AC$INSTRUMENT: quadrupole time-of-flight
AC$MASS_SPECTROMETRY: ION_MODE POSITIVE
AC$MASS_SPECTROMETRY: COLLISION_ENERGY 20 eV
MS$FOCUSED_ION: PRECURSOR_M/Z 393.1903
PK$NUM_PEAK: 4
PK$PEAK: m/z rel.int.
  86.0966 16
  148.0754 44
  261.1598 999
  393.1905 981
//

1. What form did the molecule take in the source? [M+Na]+
2. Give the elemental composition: C20H26N4O3
3. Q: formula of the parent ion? C20H26N4NaO3+
4. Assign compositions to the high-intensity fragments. 261.1598 C15H21N2O2+; 148.0754 C9H10NO+
5. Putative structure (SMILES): O1c2ccccc2N(Cc2noc(C3CC3)n2)CC1C(=O)NC(CC)CC
